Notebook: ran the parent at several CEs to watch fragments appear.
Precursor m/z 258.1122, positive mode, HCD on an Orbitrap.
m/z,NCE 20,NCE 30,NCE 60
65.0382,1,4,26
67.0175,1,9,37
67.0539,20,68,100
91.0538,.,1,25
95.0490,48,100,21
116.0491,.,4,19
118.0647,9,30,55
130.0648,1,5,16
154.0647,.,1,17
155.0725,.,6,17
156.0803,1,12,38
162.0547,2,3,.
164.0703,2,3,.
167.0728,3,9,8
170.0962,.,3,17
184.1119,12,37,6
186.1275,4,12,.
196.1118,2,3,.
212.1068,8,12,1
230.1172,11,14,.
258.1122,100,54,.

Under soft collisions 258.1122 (C15H16NO3+) leads; under hard collisions 67.0539 (C5H7+) leads.
ADDUCT	[M+H]+
FRAGMENTS	230.1172 C14H16NO2+; 212.1068 C14H14NO+; 186.1275 C13H16N+; 184.1119 C13H14N+; 170.0962 C12H12N+; 156.0803 C11H10N+; 155.0725 C11H9N+; 154.0647 C11H8N+
FORMULA	C15H15NO3
SMILES	O=C(O)C1CN(C(=O)C2CC23CC3)c2ccccc21
